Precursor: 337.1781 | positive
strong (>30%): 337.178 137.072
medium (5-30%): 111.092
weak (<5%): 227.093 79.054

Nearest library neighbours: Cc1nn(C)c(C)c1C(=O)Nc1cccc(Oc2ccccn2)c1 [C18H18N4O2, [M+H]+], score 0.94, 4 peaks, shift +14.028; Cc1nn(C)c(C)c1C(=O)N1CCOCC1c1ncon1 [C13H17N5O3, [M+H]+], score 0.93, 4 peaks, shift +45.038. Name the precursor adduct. [M+H]+. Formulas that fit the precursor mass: C15H21FN6O2 (-0.5 ppm), C18H20N6O (+2.9 ppm), C18H28N2S2 (+4.3 ppm), C9H23F3N6O4 (-7.3 ppm), C20H29ClS (+8.8 ppm); 39 CHNOPSFCl formulas within 10 ppm. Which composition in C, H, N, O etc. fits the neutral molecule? C18H20N6O. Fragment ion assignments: 227.093 C12H11N4O+, 137.072 C7H9N2O+, 111.092 C6H11N2+. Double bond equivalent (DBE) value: 12. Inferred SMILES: Cc1nn(C)c(C)c1C(=O)Nc1cccc(-c2nc(C3CC3)n[nH]2)c1. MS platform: Bruker timsTOF Pro 2. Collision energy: stepped 20/40/60 eV. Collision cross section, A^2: 191.8.
